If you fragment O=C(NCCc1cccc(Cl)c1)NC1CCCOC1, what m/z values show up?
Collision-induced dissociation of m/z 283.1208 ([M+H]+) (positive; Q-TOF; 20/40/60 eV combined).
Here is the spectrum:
BIG PEAKS (> 30 %) at m/z 85.0653, 102.0918, 283.1213.
MID-SIZE PEAKS (5–30 %) at m/z 77.0391, 103.0549, 139.0319.
SMALL PEAKS (≤ 5 %) at m/z 84.0811.
CCS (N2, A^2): 159.0
